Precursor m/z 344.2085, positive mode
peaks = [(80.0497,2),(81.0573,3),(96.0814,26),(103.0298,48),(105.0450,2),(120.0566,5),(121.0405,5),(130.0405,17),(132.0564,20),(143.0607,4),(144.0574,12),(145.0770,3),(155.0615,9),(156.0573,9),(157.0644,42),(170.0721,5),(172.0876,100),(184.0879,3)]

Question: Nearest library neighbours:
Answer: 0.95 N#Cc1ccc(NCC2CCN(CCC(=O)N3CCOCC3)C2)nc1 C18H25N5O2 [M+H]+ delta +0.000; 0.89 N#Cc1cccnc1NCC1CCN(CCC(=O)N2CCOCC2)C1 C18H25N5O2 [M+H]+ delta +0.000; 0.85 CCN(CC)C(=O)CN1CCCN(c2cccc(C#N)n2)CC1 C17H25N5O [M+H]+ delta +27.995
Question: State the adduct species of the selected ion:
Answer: [M+H]+
Question: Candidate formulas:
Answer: C18H25N5O2 (+1.2 ppm), C10H29N7O4S (+3.1 ppm), C16H30N3O3P (-3.7 ppm); 28 CHNOPSFCl formulas within 10 ppm
Question: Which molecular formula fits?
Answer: C18H25N5O2
Question: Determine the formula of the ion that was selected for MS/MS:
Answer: C18H26N5O2+
Question: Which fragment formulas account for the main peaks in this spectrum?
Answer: 172.0876 C10H10N3+; 132.0564 C7H6N3+; 130.0405 C7H4N3+; 103.0298 C6H3N2+; 96.0814 C6H10N+
Question: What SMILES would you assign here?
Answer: O1CCN(C(=O)CN2CCC(CNc3ccc(C#N)cn3)C2)CC1C
Question: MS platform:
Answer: Bruker timsTOF Pro 2
Question: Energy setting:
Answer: 60 eV
Question: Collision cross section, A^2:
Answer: 186.2
